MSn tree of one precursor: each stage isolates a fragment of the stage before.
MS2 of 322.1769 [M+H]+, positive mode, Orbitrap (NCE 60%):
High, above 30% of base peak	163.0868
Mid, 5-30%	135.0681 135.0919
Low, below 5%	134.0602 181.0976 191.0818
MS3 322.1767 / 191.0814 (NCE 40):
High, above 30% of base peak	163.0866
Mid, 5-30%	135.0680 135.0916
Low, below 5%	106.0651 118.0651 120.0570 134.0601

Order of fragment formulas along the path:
C16H24N3O4+, minus C6H13NO2 gives C10H11N2O2+
Q: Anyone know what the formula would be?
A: C16H23N3O4
Q: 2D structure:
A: CCC(C)C(NC(=O)Cn1nc2c(cc1=O)CCCC2)C(=O)O
